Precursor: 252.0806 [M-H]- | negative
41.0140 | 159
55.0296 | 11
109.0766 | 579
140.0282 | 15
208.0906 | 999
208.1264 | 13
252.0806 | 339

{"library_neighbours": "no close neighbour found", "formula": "C11H15N3O2S", "fragments": "208.0906 C10H14N3S-", "smiles": "O=C(O)C1CCCN(c2nc(C3CC3)ns2)C1", "instrument": "Orbitrap ID-X", "collision_energy": "NCE 20/30/60 merged"}
